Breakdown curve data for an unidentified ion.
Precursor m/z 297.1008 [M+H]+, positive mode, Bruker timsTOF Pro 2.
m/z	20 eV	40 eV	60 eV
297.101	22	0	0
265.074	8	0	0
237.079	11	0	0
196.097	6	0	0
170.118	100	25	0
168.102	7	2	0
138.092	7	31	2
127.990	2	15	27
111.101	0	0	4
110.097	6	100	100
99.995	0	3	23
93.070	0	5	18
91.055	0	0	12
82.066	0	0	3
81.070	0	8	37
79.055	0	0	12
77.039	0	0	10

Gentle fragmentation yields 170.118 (C9H16NO2+) as the main ion, while stronger fragmentation makes 110.097 (C7H12N+) the main ion.
FRAGMENTS	237.079 C12H14ClN2O+; 170.118 C9H16NO2+; 138.092 C8H12NO+; 127.990 C5H3ClNO+; 110.097 C7H12N+; 99.995 C4H3ClN+; 93.070 C7H9+; 91.055 C7H7+
FORMULA	C14H17ClN2O3
SMILES	COC(=O)C12CCCC1CN(C(=O)c1cc(Cl)c[nH]1)C2
